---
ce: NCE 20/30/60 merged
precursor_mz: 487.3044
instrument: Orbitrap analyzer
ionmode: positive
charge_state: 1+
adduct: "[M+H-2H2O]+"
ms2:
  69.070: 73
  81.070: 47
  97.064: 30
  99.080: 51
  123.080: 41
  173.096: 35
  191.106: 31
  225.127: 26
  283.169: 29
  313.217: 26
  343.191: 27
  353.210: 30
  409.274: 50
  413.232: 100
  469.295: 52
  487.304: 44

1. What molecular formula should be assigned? C29H46O8
2. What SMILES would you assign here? CC(=O)OC1CC2C(=O)C=C3C(CCC4(C)C(C(C)(O)C(O)CCC(C)(C)O)CCC34O)C2(C)CC1O
3. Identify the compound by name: 3-O-Acetyl-20-hydroxyecdysone
